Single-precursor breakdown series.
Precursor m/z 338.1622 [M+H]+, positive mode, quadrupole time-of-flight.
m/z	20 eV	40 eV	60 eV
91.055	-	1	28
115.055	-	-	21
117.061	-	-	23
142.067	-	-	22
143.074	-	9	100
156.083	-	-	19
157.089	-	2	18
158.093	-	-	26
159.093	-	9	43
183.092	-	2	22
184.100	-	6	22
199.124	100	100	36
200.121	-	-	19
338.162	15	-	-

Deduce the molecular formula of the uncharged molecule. C18H19N5O2. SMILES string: Cc1cc(C)n(-c2ccc(C(C)NC(=O)c3c[nH]c(=O)cn3)cc2)n1.
